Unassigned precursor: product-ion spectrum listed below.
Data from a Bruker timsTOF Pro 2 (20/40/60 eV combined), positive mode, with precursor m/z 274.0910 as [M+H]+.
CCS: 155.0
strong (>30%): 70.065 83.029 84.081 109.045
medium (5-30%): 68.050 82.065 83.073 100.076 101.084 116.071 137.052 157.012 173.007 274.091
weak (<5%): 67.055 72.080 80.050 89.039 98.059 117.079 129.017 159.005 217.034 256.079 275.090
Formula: C12H16FNO3S
Smiles: Cc1cc(S(=O)(=O)N(CCO)C2CC2)ccc1F
